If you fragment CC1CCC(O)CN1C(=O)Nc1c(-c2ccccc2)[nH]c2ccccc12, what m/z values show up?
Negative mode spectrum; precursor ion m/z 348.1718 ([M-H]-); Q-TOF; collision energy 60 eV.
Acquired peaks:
84.0466[3]
102.0358[100]
127.0300[4]
204.0698[23]
205.0774[67]
207.0931[3]
232.0639[8]
233.0720[27]
